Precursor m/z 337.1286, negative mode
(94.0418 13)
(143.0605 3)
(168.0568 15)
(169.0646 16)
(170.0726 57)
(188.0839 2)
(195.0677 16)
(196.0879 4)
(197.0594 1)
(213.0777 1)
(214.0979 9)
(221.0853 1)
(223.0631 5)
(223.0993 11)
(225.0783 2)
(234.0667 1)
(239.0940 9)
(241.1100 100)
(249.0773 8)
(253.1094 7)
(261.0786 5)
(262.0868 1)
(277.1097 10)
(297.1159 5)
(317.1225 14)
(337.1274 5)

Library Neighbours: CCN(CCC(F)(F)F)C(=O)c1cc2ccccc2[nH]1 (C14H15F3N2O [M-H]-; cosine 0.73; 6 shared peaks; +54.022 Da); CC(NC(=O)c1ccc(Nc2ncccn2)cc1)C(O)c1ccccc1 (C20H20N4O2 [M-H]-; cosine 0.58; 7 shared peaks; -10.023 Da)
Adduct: [M-H]-
Neutral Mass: 338.1354
Formula: C16H17F3N4O
Fragments: 317.1225 C16H15F2N4O-, 241.1100 C13H13N4O-, 195.0677 C11H7N4-, 170.0726 C10H8N3-, 168.0568 C10H6N3-
Name: N-ethyl-3-[(pyrazin-2-yl)amino]-N-(3,3,3-trifluoropropyl)benzamide
Smiles: CCN(CCC(F)(F)F)C(=O)c1cccc(Nc2cnccn2)c1
Instrument: Bruker timsTOF Pro 2
Collision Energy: 40 eV
Ccs: 175.4
